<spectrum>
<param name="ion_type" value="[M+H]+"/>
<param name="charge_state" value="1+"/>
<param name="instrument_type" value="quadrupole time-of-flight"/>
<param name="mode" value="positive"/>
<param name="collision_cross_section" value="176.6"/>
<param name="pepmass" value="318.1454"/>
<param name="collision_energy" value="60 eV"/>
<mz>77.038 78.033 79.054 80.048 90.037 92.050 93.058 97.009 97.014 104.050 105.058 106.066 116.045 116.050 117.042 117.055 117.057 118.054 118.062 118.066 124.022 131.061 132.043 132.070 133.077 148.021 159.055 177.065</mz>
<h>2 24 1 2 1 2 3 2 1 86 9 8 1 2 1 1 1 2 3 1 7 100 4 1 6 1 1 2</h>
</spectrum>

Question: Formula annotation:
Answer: C16H19N3O4
Question: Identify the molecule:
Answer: 2-[N-(oxan-4-yl)-2-{pyrazolo[1,5-a]pyridin-3-yl}acetamido]acetic acid
Question: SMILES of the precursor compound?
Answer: O=C(O)CN(C(=O)Cc1cnn2ccccc12)C1CCOCC1
